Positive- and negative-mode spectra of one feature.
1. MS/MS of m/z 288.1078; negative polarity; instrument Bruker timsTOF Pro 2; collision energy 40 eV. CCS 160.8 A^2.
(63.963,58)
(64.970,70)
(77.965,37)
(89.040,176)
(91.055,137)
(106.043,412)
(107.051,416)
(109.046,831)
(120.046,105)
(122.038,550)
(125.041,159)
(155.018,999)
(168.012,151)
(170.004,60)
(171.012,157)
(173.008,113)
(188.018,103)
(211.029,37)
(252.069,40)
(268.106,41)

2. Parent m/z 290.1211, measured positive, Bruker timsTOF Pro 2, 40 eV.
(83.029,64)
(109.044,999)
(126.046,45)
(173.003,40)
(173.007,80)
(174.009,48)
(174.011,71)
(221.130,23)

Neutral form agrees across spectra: 289.1151 from 288.1078 as [M-H]-, 289.1138 from 290.1211 as [M+H]+.
Formula	C13H20FNO3S
Fragments	from the [M-H]- precursor, 173.008 C7H6FO2S-, 168.012 C7H6NO2S-, 155.018 C7H7O2S-, 109.046 C7H6F-, 91.055 C7H7-
Smiles	Cc1cccc(S(=O)(=O)NC(CO)C(C)(C)C)c1F
Name	2-fluoro-N-[(2S)-1-hydroxy-3,3-dimethylbutan-2-yl]-3-methylbenzene-1-sulfonamide
